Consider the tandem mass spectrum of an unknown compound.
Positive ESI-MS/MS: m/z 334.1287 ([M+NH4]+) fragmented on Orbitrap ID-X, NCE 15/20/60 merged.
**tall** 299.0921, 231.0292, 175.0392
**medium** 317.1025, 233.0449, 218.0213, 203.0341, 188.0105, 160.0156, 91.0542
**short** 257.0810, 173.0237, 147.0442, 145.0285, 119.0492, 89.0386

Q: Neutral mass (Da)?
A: 316.0947
Q: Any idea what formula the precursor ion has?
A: C17H20NO6+
Q: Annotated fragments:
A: 317.1025 C17H17O6+, 299.0921 C17H15O5+, 233.0449 C12H9O5+, 231.0292 C12H7O5+, 218.0213 C11H6O5+, 203.0341 C11H7O4+, 188.0105 C10H4O4+, 175.0392 C10H7O3+
Q: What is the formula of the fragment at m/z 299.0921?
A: C17H15O5+
Q: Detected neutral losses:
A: H3N (ammonia from the adduct) to 317.1025
Q: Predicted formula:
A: C17H16O6
Q: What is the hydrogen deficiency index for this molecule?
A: 10
Q: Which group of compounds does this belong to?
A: Coumarins and derivatives / Furanocoumarins
Q: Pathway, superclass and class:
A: Shikimates and Phenylpropanoids > Coumarins
Q: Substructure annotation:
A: alcohol; methoxy; benzene ring; furan
Q: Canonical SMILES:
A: C=C(C)C(O)COc1c2ccoc2c(OC)c2oc(=O)ccc12
Q: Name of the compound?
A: Apaensin
